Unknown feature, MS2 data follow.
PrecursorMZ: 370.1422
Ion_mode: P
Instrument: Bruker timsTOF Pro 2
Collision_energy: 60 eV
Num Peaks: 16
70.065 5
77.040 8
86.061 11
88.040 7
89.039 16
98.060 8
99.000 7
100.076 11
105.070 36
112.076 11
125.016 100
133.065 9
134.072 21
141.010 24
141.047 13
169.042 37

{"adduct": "[M+H]+", "neutral_mass": "369.1343", "diagnostic_ions": "125.016 = chlorobenzyl, 77.040 = phenyl", "formula": "C18H24ClNO5", "groups": "carboxylic acid, amide, benzene ring, aryl chloride", "smiles": "c1(OC(C)C(=O)N(CCC(=O)O)C2CCOCC2)ccc(Cl)cc1C"}
